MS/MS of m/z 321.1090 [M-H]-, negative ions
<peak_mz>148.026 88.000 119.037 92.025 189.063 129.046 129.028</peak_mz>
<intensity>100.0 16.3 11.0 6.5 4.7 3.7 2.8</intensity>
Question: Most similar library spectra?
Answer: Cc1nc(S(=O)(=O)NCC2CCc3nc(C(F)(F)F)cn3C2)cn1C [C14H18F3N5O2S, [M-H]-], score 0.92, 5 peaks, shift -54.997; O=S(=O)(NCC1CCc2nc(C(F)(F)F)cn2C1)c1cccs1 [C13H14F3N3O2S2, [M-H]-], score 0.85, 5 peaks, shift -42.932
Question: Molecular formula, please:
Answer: C14H13F3N6
Question: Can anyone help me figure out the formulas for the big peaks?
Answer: 189.063 C8H8F3N2-, 148.026 C5H3F3N2-, 129.046 C8H5N2-, 119.037 C5H3N4-, 92.025 C4H2N3-
Question: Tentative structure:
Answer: N#Cc1cnc(NCC2CCc3nc(C(F)(F)F)cn3C2)cn1
Question: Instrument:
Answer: Bruker timsTOF Pro 2
Question: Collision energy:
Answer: 60 eV
Question: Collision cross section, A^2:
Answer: 174.4
